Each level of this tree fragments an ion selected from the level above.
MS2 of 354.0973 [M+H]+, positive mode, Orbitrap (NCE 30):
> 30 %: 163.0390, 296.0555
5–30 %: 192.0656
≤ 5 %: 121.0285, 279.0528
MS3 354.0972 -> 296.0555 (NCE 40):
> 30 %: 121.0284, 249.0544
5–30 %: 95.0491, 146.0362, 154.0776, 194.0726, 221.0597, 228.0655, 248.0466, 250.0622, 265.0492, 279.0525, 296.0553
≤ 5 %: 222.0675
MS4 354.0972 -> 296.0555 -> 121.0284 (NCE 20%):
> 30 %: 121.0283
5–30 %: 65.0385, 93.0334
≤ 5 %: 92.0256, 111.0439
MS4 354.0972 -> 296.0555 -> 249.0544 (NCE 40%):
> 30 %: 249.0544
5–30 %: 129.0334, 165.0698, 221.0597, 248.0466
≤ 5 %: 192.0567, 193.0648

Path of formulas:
C19H16NO6+ -(C3H6O)-> C16H10NO5+ -(C9H5NO3)-> C7H5O2+
C19H16NO6+ -(C3H6O)-> C16H10NO5+ -(HNO2)-> C16H9O3+
- Molecular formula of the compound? C19H15NO6
- Chemotaxonomic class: Phenylpropanoids and polyketides > Coumarins and derivatives > Hydroxycoumarins
- Identify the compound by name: Acenocoumarol
- Please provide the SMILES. o1c(=O)c(C(CC(C)=O)c2ccc([N+](=O)[O-])cc2)c(O)c2ccccc12
